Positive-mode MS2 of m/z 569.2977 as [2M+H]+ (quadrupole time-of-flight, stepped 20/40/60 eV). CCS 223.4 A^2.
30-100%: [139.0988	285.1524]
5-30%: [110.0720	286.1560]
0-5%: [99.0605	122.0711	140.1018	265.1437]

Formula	C13H18F2N4O
Fragments	285.1524 C13H19F2N4O+, 99.0605 C6H8F+
Groups	amide
Smiles	O=C(NCc1nncn1C1CC1)C1CCCC(F)(F)C1
